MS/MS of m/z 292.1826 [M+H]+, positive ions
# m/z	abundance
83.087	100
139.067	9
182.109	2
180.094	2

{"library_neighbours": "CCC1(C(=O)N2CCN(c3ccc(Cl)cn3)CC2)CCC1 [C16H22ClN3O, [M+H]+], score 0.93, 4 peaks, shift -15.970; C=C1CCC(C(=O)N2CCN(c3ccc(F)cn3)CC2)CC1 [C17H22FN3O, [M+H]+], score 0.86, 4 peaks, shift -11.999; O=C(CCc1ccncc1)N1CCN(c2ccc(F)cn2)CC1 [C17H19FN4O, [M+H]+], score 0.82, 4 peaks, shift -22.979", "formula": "C16H22FN3O", "fragments": "139.067 C7H8FN2+; 83.087 C6H11+", "groups": "amide, pyridine, piperazine, aryl fluoride", "smiles": "CC1(C(=O)N2CCN(c3cccc(F)n3)CC2)CCCC1", "instrument": "Bruker timsTOF Pro 2", "collision_energy": "40 eV", "ccs": "169.1"}
